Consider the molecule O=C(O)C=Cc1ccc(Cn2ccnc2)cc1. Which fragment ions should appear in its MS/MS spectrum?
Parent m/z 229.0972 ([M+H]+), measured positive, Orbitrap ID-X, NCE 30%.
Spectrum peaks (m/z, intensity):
mz  rel_int
115.0541  95
161.0596  999
